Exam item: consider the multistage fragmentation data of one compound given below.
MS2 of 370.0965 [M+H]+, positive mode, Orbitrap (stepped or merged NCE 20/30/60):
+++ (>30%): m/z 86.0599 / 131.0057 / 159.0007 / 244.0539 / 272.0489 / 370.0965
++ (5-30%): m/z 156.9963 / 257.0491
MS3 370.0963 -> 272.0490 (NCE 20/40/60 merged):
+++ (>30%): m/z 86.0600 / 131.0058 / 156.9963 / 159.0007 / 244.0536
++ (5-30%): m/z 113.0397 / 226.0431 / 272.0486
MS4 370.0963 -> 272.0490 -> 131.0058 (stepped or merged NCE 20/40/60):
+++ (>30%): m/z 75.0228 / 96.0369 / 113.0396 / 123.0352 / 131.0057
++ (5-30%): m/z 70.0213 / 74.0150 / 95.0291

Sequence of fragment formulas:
C16H18ClFN3O4+ -(C4H6N2O)-> C12H12ClFNO3+ -(C6H7NO3)-> C6H5ClF+
Question: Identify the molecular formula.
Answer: C16H17ClFN3O4
Question: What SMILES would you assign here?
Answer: CCc1nnc(C2CC(O)CN2C(=O)COc2ccc(F)c(Cl)c2)o1
Question: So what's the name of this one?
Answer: 2-(3-chloro-4-fluorophenoxy)-1-[(2R,4R)-2-(5-ethyl-1,3,4-oxadiazol-2-yl)-4-hydroxypyrrolidin-1-yl]ethan-1-one
